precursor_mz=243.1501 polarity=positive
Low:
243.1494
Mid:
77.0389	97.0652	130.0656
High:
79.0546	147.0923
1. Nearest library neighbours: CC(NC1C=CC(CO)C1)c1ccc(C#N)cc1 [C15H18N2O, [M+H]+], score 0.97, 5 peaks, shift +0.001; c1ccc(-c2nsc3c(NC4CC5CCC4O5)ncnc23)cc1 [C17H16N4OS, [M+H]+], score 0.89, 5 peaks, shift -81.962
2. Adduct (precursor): [M+H]+
3. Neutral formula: C15H18N2O
4. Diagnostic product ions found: 77.0389 = phenyl
5. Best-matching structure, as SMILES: CC(NC1C=CC(CO)C1)c1cccc(C#N)c1
6. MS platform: Bruker timsTOF Pro 2
7. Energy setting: 20 eV
8. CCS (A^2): 162.0
